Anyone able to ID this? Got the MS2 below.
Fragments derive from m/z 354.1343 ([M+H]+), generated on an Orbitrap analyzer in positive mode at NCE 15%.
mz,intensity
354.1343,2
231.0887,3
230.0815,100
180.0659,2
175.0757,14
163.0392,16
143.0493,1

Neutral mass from [M+H]+: 354.1343 - 1.0073 = 353.1270 Da.
5 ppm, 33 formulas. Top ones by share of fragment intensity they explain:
C20H19NO5 +2.0 ppm, 98%
C18H21F2NO2S +2.6 ppm, 100%
C15H20ClN5O3 +4.4 ppm, 100%
C14H20N5O4P +4.9 ppm, 100%
Parsimony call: C20H19NO5 (+2.0 ppm, RDBE 12) beats C15H20ClN5O3, which covers the fragments equally but needs more heteroatom kinds.
Annotated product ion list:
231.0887 C13H13NO3+, loss of C7H7O2
230.0815 C13H12NO3+, loss of C7H8O2
175.0757 C11H11O2+, loss of C9H9NO3
163.0392 C9H7O3+, loss of C11H13NO2
The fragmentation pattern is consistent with COC(=O)c1ccc(C(=O)NCC#CCOc2ccccc2OC)cc1, formula C20H19NO5.
